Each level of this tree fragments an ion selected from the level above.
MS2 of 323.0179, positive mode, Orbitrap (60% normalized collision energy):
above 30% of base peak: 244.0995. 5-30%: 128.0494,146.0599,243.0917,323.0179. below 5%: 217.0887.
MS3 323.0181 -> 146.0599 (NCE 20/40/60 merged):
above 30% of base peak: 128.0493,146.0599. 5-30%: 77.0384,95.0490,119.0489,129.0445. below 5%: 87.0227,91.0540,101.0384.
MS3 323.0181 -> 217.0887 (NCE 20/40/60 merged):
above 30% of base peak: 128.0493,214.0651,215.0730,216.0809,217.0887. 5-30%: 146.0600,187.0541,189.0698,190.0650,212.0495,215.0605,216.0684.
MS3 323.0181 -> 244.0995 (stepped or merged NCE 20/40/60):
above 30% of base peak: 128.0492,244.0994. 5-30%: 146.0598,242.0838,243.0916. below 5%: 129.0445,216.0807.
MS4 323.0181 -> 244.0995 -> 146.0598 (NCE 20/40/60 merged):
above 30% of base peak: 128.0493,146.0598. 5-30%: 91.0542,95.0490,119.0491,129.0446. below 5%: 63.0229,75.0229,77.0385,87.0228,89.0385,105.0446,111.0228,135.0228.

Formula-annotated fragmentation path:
C17H12BrN2+ -(Br)-> C17H12N2+
Adduct: [M+H]+
Formula: C17H11BrN2
Smiles: Brc1ccc(-c2cn3c(ccc4ccccc43)n2)cc1
